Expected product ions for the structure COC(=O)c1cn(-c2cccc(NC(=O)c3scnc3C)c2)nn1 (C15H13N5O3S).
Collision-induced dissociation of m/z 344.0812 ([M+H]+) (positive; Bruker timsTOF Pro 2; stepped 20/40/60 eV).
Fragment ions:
#mass/charge,I(rel),label
70.996,10,
98.007,20,C4H4NS+
126.001,100,C5H4NOS+
157.040,21,C9H5N2O+
244.055,9,
284.050,21,
312.056,11,C14H10N5O2S+
344.083,9,C15H14N5O3S+
CCS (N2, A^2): 186.5
